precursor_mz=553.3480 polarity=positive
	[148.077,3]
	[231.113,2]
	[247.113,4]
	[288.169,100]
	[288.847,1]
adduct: [2M+Na]+
formula: C14H23N3O2
precursor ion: C28H46N6NaO4+
fragments: 288.169 C14H23N3NaO2+
smiles: CC(C)Cn1[nH]c(CC(=O)NC2CCCC2)cc1=O
instrument: Bruker timsTOF Pro 2
collision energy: 60 eV
ccs: 239.3
